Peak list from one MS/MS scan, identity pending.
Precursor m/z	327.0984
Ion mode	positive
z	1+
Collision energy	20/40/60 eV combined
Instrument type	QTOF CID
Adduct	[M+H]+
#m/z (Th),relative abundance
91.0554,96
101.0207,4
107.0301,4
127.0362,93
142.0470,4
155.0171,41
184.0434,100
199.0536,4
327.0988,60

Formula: C15H16F2N2O2S
Smiles: CNS(=O)(=O)c1cccc(CNCc2cc(F)ccc2F)c1
